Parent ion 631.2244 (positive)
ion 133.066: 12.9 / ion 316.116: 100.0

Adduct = [2M+H]+
Formula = C15H16F3NO3
Smiles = CCc1ccccc1C(=O)N1CCC(C(=O)O)(C(F)(F)F)C1
Instrument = Bruker timsTOF Pro 2
Collision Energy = 40 eV
Ccs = 236.9
